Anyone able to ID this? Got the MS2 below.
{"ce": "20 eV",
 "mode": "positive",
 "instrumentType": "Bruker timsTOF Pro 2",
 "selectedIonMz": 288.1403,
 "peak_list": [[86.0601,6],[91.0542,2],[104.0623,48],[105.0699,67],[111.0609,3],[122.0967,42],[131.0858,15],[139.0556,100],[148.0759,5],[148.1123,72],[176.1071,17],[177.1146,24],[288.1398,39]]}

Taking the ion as [M+H]+, the neutral mass is 288.1403 - 1.0073 = 287.1330 Da.
Mass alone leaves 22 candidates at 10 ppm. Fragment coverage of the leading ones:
C10H18FN7S +0.6 ppm, 100%
C14H19F2NO3 -1.0 ppm, 100%
C17H18FNO2 +3.0 ppm, 100%
C12H19ClFN5 +6.0 ppm, 100%
Fragment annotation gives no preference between C17H18FNO2 and C10H18FN7S; C17H18FNO2 is the formula (+3.0 ppm, RDBE 9).
Identify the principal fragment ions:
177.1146 C11H15NO+, loss of C6H4FO
176.1071 C11H14NO+, loss of C6H5FO
148.1123 C10H14N+, loss of C7H5FO2
148.0759 C9H10NO+, loss of C8H9FO
139.0556 C8H8FO+, loss of C9H11NO
122.0967 C8H12N+, loss of C9H7FO2
105.0699 C8H9+, loss of C9H10FNO2
104.0623 C8H8+, loss of C9H11FNO2
86.0601 C4H8NO+, loss of C13H11FO
These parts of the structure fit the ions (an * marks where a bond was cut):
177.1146 *C(C)C(=O)NCCc1ccccc1
176.1071 *C(C)C(=O)NCCc1ccccc1
148.0759 *C(=O)NCCc1ccccc1
139.0556 *C(C)Oc1ccc(F)cc1
Everything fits CC(Oc1ccc(F)cc1)C(=O)NCCc1ccccc1, a C17H18FNO2 molecule.
